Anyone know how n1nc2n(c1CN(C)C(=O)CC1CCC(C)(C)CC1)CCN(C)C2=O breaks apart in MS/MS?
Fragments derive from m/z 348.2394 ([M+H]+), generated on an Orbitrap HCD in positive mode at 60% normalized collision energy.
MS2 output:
41.0385=0.03 <C3H5+>
44.0493=0.66 <C2H6N+>
55.0540=0.10 <C4H7+>
57.0697=0.15 <C4H9+>
58.0649=0.07 <C3H8N+>
67.0539=0.02 <C5H7+>
69.0696=1.00 <C5H9+>
83.0852=0.29 <C6H11+>
109.1009=0.02 <C8H13+>
111.0550=0.07
111.1166=0.02 <C8H15+>
125.1322=0.04 <C9H17+>
126.0659=0.03
128.0816=0.21
153.0768=0.99 <C6H9N4O+>
348.2395=0.05 <C18H30N5O2+>
